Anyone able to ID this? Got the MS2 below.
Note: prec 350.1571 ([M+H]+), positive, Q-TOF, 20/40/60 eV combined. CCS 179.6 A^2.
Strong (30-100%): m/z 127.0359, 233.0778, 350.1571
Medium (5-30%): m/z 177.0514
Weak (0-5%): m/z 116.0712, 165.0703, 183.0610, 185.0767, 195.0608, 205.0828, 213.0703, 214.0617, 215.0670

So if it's [M+H]+, the molecule itself is 350.1571 - 1.0073 = 349.1498 Da.
Mass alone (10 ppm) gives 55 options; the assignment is C19H21F2NO3, error +2.5 ppm, RDBE 9.
Subformula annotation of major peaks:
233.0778 C14H11F2O+, loss of C5H11NO2
215.0670 C14H9F2+, loss of C5H13NO3
205.0828 C13H11F2+, loss of C6H11NO3
195.0608 C14H8F+, loss of C5H14FNO3
127.0359 C7H5F2+, loss of C12H17NO3
Likely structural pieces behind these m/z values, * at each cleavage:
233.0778 *Cc1cccc(OCc2ccc(F)cc2F)c1
127.0359 *Cc1ccc(F)cc1F
Correct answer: OCC1CC(O)CN1Cc1cccc(OCc2ccc(F)cc2F)c1 with formula C19H21F2NO3
